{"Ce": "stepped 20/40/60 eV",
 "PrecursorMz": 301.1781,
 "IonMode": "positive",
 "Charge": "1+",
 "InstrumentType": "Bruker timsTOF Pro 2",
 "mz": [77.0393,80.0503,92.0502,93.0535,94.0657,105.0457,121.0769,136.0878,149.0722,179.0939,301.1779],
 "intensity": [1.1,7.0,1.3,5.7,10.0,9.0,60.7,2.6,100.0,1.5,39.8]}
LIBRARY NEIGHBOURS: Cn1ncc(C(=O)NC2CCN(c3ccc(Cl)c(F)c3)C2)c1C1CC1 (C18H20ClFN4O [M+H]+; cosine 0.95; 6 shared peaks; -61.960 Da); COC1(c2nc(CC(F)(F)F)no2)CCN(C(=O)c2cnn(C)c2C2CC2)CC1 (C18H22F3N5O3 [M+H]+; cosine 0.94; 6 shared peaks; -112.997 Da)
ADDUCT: [M+H]+
FORMULA: C15H20N6O
GROUPS: amide; pyrazole
SMILES: n1nc(C)n(C2CC2)c1CNC(=O)c1cnn(C)c1C1CC1
